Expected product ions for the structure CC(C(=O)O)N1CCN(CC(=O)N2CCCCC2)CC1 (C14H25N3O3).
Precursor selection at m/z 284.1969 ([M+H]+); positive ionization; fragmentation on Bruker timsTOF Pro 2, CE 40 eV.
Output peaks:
171.1140:24 128.0713:4 127.1238:6 125.1083:6 112.0999:2 100.0759:2 98.0843:100 97.0766:5 84.0812:9 83.0608:4 70.0656:3
